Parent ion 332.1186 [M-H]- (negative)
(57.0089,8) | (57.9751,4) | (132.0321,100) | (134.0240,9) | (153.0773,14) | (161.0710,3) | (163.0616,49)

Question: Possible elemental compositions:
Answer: C15H19N5O2S (-0.2 ppm), C10H22F2N3O5P (-1.9 ppm), C12H17F2N5O4 (+3.0 ppm), C9H22Cl2FN7O (+3.6 ppm), C14H23NO6S (+3.8 ppm); 29 CHNOPSFCl formulas within 5 ppm
Question: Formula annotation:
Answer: C15H19N5O2S
Question: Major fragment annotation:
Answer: 57.9751 CNS-, 57.0089 CHN2O-
Question: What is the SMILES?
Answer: CCOc1ccc(NC(=S)NNC(=O)c2cc(C)n(C)n2)cc1
Question: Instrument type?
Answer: Orbitrap ID-X
Question: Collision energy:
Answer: 60% (normalized)
